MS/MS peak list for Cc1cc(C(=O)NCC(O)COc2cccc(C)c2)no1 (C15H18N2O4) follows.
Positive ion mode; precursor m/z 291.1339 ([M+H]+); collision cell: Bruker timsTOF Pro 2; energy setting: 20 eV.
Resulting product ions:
- Big peaks, > 30 %: 147.081 [C10H11O+]	183.077 [C8H11N2O3+]
- Mid-size peaks, 5–30 %: 110.024 [C5H4NO2+]	119.087 [C9H11+]	127.051 [C5H7N2O2+]	139.051 [C6H7N2O2+]	165.067 [C8H9N2O2+]	273.124 [C15H17N2O3+]
- Small peaks, ≤ 5 %: 96.045	121.067 [C8H9O+]	123.056 [C6H7N2O+]	137.071 [C7H9N2O+]
Ion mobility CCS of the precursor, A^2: 171.5
